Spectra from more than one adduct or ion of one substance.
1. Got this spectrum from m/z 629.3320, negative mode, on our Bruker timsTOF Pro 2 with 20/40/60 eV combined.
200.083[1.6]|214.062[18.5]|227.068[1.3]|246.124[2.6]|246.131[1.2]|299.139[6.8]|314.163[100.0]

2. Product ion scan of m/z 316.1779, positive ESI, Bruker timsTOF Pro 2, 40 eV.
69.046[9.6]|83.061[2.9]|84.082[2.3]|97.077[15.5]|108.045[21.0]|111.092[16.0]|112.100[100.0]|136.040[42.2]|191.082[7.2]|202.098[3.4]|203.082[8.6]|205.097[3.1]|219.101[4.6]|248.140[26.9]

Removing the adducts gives 315.1696 from 629.3320 as [2M-H]-; 315.1706 from 316.1779 as [M+H]+.
- Determine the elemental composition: C16H21N5O2
- Give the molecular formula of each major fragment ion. from the [M+H]+ precursor, 248.140 C13H18N3O2+, 136.040 C7H6NO2+, 112.100 C6H12N2+, 111.092 C6H11N2+, 108.045 C6H6NO+
- Structure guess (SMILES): CCN1CCN(C(=O)c2cc(C)nc(O)c2)CC1c1ncc[nH]1
- So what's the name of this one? 4-[4-ethyl-3-(1H-imidazol-2-yl)piperazine-1-carbonyl]-6-methylpyridin-2-ol
